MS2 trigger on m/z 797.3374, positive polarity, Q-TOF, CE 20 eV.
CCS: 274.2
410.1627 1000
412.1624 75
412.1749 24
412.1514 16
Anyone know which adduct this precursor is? [2M+Na]+. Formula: C19H25N5O2S.
